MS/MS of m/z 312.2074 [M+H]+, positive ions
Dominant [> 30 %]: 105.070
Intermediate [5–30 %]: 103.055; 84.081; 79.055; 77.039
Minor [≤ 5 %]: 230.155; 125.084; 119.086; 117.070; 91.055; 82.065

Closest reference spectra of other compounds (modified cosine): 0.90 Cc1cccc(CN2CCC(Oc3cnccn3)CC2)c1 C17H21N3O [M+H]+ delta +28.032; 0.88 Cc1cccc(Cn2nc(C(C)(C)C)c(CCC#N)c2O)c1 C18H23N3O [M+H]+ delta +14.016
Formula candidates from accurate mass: C19H25N3O (+1.2 ppm), C12H30N3O4P (+8.8 ppm), C16H29N3OS (-9.7 ppm); 16 CHNOPSFCl formulas within 10 ppm
What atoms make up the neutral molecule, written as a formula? C19H25N3O
Canonical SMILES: c1(CCC(=O)N2CCCC2Cn2ccnc2C)ccccc1C
Name: 1-{2-[(2-methyl-1H-imidazol-1-yl)methyl]pyrrolidin-1-yl}-3-(2-methylphenyl)propan-1-one
Which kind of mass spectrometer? Bruker timsTOF Pro 2
Energy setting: 60 eV
Collision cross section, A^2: 166.0
